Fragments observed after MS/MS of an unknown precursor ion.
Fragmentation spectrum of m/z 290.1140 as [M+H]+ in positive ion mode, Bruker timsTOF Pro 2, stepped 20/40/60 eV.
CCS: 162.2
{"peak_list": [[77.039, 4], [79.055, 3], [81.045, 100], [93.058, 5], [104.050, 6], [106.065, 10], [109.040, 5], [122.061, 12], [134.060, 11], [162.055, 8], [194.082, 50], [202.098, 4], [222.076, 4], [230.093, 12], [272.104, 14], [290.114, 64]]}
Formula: C14H15N3O4
Name: methyl 2-{3-[2-(1H-pyrazol-1-yl)acetamido]phenoxy}acetate
Smiles: COC(=O)COc1cccc(NC(=O)Cn2cccn2)c1
